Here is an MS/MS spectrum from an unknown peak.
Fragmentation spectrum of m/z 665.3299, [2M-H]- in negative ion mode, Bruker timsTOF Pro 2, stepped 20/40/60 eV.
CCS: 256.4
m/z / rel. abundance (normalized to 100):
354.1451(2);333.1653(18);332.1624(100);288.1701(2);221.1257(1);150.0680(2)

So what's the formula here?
C17H23N3O4
Connectivity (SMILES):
O=C(O)C1CCC(C2CCN(C(=O)c3cc(C4CC4)[nH]n3)CC2)O1
